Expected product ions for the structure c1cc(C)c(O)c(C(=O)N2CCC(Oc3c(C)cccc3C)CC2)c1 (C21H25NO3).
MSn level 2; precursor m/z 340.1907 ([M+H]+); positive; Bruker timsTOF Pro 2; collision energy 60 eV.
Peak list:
135.0447  100% C8H7O2+; 77.0392  32% C6H5+; 79.0547  21% C6H7+; 176.0715  20% C10H10NO2+; 107.0498  20% C7H7O+; 84.0815  11% C5H10N+; 218.1187  9% C13H16NO2+; 106.0421  7% C7H6O+
Ion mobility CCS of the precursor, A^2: 186.7
